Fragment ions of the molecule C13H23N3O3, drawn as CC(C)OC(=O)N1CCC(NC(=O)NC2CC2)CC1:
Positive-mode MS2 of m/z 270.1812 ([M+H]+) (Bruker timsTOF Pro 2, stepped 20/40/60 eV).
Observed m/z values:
82.0658 / 4 (C5H8N+) | 84.0813 / 57 (C5H10N+) | 99.0558 / 4 (C4H7N2O+) | 101.1078 / 5 (C5H13N2+) | 127.0876 / 100 (C6H11N2O+) | 128.0714 / 39 (C6H10NO2+) | 145.0978 / 50 (C6H13N2O2+) | 170.1182 / 4 (C9H16NO2+) | 171.0773 / 7 (C7H11N2O3+) | 187.1447 / 10 (C9H19N2O2+) | 210.1240 / 9 (C10H16N3O2+) | 228.1349 / 15 (C10H18N3O3+)
Collision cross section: 164.4
